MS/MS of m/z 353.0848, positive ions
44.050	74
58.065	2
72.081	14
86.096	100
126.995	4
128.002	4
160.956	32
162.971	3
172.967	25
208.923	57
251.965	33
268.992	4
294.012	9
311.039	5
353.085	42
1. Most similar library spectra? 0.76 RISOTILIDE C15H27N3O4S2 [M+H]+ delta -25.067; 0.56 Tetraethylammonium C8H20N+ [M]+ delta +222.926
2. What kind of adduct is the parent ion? [M+H]+
3. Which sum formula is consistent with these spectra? C14H22Cl2N2O2S
4. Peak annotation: 251.965 C8H8Cl2NO2S+; 208.923 C6H3Cl2O2S+; 86.096 C5H12N+; 72.081 C4H10N+; 44.050 C2H6N+
5. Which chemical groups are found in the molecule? secondary amine; sulfonamide; benzene ring; aryl chloride
6. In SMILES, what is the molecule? CC(C)NCCN(C(C)C)S(=O)(=O)c1ccc(Cl)cc1Cl
7. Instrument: Orbitrap ID-X
8. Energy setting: NCE 20/30/45/60 merged
